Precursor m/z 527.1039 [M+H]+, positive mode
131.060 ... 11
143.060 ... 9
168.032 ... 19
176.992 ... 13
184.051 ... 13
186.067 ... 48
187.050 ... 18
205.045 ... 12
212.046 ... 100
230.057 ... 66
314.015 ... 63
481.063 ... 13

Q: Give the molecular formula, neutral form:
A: C24H17ClF2N6O4
Q: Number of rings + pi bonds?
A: 18
Q: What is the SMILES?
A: CCOC(=O)c1cnn(-c2ccccc2)c1NC(=O)c1cc2nc(-c3ccco3)cc(C(F)(F)Cl)n2n1
Q: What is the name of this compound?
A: Mycro3
Q: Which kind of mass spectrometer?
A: Orbitrap ID-X
Q: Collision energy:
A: NCE 60
